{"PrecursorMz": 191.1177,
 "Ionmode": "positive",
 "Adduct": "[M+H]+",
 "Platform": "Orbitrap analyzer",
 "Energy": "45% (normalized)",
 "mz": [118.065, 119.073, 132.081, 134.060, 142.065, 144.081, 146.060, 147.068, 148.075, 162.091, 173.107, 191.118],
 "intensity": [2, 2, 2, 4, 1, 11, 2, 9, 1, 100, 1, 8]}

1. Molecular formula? C11H14N2O
2. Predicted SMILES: c1cnc2c(c1)COC21CCNCC1
3. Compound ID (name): 5H-Spiro[furo[3,4-b]pyridine-7,4'-piperidine]
